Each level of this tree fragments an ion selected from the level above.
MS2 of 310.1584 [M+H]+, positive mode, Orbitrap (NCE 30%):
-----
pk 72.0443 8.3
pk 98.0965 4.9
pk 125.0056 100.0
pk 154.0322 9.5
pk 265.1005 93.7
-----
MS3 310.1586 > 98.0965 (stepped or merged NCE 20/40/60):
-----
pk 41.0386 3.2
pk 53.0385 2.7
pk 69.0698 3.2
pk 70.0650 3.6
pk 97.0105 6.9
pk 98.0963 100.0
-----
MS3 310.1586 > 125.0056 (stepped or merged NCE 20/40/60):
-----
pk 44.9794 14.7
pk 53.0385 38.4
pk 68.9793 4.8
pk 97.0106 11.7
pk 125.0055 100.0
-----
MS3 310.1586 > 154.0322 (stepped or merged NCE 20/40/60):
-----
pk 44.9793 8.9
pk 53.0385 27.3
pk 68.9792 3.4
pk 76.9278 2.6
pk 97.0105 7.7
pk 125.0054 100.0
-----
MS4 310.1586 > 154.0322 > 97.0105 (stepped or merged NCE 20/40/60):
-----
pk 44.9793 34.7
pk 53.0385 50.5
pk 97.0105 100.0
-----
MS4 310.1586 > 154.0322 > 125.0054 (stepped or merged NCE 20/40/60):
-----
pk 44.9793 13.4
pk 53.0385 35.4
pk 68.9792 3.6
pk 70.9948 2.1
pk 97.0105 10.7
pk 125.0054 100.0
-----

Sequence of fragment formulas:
C15H24N3O2S+ -(C9H12N2O2S)-> C6H12N+
C15H24N3O2S+ -(C9H19N3O)-> C6H5OS+
C15H24N3O2S+ -(C8H16N2O)-> C7H8NOS+ -(C2H3NO)-> C5H5S+
C15H24N3O2S+ -(C8H16N2O)-> C7H8NOS+ -(CH3N)-> C6H5OS+
Q: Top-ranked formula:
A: C15H23N3O2S
Q: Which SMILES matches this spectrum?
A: Cc1csc(C(=O)NCC2CCN(C(=O)N(C)C)CC2)c1
